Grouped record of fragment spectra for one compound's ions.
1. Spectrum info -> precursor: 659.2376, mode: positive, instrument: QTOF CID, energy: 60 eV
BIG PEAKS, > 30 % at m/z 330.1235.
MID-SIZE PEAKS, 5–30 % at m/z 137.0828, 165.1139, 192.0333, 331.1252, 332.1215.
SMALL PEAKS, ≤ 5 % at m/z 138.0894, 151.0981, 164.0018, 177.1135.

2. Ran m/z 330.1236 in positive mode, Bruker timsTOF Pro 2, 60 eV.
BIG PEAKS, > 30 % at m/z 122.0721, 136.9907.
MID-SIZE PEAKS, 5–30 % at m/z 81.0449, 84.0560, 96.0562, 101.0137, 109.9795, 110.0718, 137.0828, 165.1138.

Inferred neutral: 329.1152 from 659.2376 as [2M+H]+, 329.1163 from 330.1236 as [M+H]+
- Proposed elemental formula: C15H16ClN7
- Peak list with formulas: from the [M+H]+ precursor, 136.9907 C6H2ClN2+; 122.0721 C6H8N3+; 110.0718 C5H8N3+; 109.9795 C5HClN+; 96.0562 C4H6N3+
- Assigned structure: C1C(N2CCn3c(C)nnc3C2)CN1c1ncc(C#N)cc1Cl
